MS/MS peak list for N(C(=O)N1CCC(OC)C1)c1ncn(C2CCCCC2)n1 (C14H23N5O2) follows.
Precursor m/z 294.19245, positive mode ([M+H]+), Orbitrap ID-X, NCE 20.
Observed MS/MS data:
| m/z | rel. int. | ion |
|---|---|---|
| 70.06506 | 2 | C4H8N+ |
| 102.09129 | 60 | C5H12NO+ |
| 111.03010 | 2 | C3H3N4O+ |
| 128.07066 | 3 | C6H10NO2+ |
| 193.10854 | 6 | C9H13N4O+ |
| 212.11447 | 28 | C8H14N5O2+ |
| 294.19284 | 100 | C14H24N5O2+ |
